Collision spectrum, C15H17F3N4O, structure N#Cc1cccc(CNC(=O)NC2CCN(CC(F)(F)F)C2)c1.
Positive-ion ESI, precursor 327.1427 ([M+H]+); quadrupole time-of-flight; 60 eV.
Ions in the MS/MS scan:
80.050 35
83.010 324
89.039 127
92.031 48
110.021 999
112.037 73
116.050 343
150.053 67
152.069 464
Ion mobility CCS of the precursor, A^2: 173.5
